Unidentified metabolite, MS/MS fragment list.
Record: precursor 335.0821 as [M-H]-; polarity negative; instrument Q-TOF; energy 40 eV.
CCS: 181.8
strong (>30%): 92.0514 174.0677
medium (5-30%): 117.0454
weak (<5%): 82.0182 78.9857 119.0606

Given [M-H]-, one obtains M = 335.0821 + 1.0073 = 336.0894 Da.
Accurate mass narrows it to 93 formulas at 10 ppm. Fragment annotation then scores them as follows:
C14H16N4O4S +0.4 ppm, 100%
C13H14FN6O2P -1.8 ppm, 100%
C12H18FN2O6P +2.2 ppm, 100%
C11H17FN4O5S -3.0 ppm, 100%
Spectrum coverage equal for C14H16N4O4S and C13H14FN6O2P. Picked C14H16N4O4S, +0.4 ppm, RDBE 9.
Annotated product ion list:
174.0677 C9H8N3O-, loss of C5H7NO3S
117.0454 C7H5N2-, loss of C7H10N2O4S
92.0514 C6H6N-, loss of C8H9N3O4S
Annotated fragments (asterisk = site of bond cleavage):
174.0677 *C1=NN(c2ccccc2)C(=O)CN1
92.0514 *N(*)c1ccccc1
What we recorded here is N-(1,1-dioxo-1lambda6-thiolan-3-yl)-6-oxo-1-phenyl-1,4,5,6-tetrahydro-1,2,4-triazine-3-carboxamide, with formula C14H16N4O4S and SMILES O=C(NC1CCS(=O)(=O)C1)C1=NN(c2ccccc2)C(=O)CN1.
